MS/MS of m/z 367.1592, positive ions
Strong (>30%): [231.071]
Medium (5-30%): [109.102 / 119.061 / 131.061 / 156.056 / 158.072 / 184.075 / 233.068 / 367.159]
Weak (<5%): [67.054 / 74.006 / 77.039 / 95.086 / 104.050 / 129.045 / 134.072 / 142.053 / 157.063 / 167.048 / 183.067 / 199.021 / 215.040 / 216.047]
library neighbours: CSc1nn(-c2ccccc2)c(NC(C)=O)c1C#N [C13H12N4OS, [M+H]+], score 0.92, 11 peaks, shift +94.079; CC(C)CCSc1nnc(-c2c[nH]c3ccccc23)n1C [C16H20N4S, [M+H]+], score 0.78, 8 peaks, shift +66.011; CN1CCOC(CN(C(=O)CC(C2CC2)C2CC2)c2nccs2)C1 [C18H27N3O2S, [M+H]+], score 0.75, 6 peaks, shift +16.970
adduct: [M+H]+
neutral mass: 366.1514
candidate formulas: C20H22N4OS (+1.3 ppm), C18H29Cl2FO2 (-2.6 ppm), C17H20F6N2 (-3.1 ppm), C11H25F3N4O4S (-8.0 ppm); 81 CHNOPSFCl formulas within 10 ppm
formula: C20H22N4OS
smiles: CSc1nn(-c2ccccc2)c(NC(=O)CC2CC3CCC2C3)c1C#N
name: 2-{bicyclo[2.2.1]heptan-2-yl}-N-[4-cyano-3-(methylsulfanyl)-1-phenyl-1H-pyrazol-5-yl]acetamide
instrument: Bruker timsTOF Pro 2
collision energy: stepped 20/40/60 eV
ccs: 193.4
